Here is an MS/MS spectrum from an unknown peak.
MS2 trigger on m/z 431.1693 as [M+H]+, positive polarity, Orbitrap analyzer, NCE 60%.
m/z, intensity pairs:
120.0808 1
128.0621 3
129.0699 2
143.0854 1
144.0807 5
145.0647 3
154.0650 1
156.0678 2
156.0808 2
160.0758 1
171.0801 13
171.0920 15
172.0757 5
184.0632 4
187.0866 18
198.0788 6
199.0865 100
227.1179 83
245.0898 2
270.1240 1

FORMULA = C22H21F3N4O2
SMILES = Cc1ccc(-c2ccc(=O)n(CCCNC(=O)Nc3cccc(C(F)(F)F)c3)n2)cc1
